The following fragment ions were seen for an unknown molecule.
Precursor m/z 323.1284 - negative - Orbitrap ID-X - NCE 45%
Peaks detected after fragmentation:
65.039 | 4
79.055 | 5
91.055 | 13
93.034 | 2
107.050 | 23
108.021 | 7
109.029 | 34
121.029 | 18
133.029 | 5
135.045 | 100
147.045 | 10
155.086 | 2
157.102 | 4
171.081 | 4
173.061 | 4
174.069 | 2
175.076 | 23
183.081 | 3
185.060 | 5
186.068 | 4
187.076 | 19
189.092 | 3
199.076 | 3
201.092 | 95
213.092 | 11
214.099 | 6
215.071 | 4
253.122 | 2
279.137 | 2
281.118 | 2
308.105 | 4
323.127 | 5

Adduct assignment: [M-H]-. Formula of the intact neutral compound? C20H20O4. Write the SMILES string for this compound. CC1(C)C=Cc2c(ccc3c2OCC(c2ccc(O)cc2O)C3)O1. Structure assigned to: Glabridin. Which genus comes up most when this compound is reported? Glycyrrhiza.
